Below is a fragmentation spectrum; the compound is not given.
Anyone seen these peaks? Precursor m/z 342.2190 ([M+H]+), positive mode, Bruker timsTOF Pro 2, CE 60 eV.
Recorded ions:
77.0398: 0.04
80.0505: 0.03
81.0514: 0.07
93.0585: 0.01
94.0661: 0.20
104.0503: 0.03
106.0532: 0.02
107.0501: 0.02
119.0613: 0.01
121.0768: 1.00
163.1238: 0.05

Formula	C20H27N3O2
Smiles	CCOc1ccc(CC(=O)NC2CCCc3cn(C(C)C)nc32)cc1
